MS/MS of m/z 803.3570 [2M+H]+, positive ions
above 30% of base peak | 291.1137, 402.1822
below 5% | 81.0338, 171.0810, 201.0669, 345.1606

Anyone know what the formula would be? C24H23N3O3. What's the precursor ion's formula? C48H47N6O6+. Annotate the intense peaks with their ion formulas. 402.1822 C24H24N3O3+, 291.1137 C18H15N2O2+, 81.0338 C5H5O+. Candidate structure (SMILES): c1cc(OC)ccc1-c1nn(Cc2ccccc2)cc1C(=O)N(C)Cc1ccco1. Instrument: Bruker timsTOF Pro 2. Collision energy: 40 eV. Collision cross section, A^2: 278.4.
